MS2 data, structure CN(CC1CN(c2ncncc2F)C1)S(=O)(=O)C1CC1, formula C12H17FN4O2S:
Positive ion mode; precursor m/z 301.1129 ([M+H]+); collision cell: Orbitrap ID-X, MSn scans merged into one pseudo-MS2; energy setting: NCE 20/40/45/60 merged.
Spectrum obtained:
+++ 30-100%: m/z 126.0461; 152.0617; 301.1132
++ 5-30%: m/z 52.0181; 56.0494; 72.0242; 79.0289; 99.0352; 118.0398; 132.0555; 138.0460; 148.0425
